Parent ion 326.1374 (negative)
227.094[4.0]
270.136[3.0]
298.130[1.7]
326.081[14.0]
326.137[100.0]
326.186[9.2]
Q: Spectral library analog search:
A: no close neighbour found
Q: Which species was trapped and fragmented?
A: [M-H]-
Q: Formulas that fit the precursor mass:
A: C13H26ClNO6 (-0.6 ppm), C15H17N7O2 (+0.9 ppm), C14H30ClNOS2 (-3.2 ppm), C13H27FNO3PS (+4.1 ppm), C13H22N5O3P (-4.1 ppm); 22 CHNOPSFCl formulas within 5 ppm
Q: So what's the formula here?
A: C15H17N7O2
Q: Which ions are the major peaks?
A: 227.094 C12H11N4O-
Q: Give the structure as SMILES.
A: O=C(c1ccc2n[nH]nc2c1)N1CCCC(n2cc(CO)nn2)C1
Q: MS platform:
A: Orbitrap ID-X
Q: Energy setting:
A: NCE 20%
